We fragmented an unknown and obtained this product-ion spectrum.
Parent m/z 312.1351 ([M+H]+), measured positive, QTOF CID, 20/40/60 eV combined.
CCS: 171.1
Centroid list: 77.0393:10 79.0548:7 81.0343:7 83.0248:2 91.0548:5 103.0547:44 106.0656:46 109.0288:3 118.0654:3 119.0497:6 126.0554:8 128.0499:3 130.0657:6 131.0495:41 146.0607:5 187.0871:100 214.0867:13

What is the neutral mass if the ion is [M+H]+? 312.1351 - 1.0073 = 311.1278 Da.
Formula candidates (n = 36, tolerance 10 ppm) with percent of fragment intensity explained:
C17H17N3O3 +2.7 ppm, 100%
C11H18N7O2P +6.0 ppm, 100%
C10H14FN9O2 +7.6 ppm, 100%
Coverage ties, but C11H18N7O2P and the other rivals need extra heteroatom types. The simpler C17H17N3O3 is right (+2.7 ppm; RDBE 11).
Subformula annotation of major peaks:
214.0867 C13H12NO2+, loss of C4H6N2O
187.0871 C11H11N2O+, loss of C6H7NO2
131.0495 C9H7O+, loss of C8H11N3O2
106.0656 C7H8N+, loss of C10H10N2O3
103.0547 C8H7+, loss of C9H11N3O3
Fragmentation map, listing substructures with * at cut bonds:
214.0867 *C(NC(=O)Cc1ccco1)c1ccccc1
187.0871 *C(Cc1nc(C)no1)c1ccccc1
106.0656 *NC(*)c1ccccc1
103.0547 *CC(*)c1ccccc1
Structure: o1nc(C)nc1CC(NC(=O)Cc1ccco1)c1ccccc1 (C17H17N3O3).
